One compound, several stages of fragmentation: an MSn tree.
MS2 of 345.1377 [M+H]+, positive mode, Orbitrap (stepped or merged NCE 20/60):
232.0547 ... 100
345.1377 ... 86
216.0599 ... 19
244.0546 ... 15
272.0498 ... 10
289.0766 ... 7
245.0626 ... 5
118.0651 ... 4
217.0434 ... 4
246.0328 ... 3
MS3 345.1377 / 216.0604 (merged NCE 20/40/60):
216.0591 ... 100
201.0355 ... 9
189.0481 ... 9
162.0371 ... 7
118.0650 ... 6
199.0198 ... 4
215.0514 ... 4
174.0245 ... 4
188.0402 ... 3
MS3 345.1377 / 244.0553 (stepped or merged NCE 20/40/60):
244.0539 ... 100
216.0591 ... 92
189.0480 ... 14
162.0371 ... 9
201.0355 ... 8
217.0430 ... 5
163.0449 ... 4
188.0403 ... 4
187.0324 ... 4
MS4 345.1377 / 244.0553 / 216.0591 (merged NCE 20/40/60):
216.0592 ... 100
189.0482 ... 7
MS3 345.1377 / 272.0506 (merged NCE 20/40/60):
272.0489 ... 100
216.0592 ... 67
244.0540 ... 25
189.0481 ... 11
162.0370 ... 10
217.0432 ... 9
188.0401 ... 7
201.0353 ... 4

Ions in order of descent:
C17H21N4O2S+, minus C4H11N gives C13H10N3O2S+
formula	C17H20N4O2S
smiles	CCC(C)NC(=O)Cn1cnc2c(sc3nc(C)cc(C)c32)c1=O
